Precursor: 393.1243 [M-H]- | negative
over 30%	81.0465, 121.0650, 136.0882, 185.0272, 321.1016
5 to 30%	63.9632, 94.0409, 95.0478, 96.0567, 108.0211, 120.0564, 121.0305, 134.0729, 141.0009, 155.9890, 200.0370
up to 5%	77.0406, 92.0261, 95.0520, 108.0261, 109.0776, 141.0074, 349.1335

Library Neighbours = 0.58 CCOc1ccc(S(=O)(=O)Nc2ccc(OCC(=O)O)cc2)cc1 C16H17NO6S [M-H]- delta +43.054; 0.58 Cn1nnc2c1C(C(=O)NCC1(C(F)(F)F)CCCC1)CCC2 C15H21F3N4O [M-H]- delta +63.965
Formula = C17H22N4O5S
Fragments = 321.1016 C14H17N4O3S-; 185.0272 C8H9O3S-; 136.0882 C7H10N3-; 121.0650 C8H9O-; 81.0465 C4H5N2-
Rdbe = 9
Smiles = CCOc1ccc(S(=O)(=O)N2CCCC(c3nncn3C)C2)cc1C(=O)O
Instrument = Bruker timsTOF Pro 2
Collision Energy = 40 eV
Ccs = 187.4
